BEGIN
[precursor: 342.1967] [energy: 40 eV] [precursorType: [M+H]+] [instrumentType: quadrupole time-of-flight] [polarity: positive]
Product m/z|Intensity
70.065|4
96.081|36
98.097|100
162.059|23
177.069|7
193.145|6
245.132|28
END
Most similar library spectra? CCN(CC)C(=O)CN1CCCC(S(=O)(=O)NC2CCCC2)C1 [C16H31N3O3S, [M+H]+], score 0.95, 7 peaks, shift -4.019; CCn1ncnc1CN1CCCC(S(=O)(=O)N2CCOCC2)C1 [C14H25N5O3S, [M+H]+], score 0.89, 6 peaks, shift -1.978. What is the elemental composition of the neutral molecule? C15H27N5O2S. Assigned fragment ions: 245.132 C11H21N2O2S+; 98.097 C6H12N+; 96.081 C6H10N+. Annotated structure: CCn1ncnc1CN1CCCC(S(=O)(=O)NC2CCCC2)C1. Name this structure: N-cyclopentyl-1-[(1-ethyl-1H-1,2,4-triazol-5-yl)methyl]piperidine-3-sulfonamide.
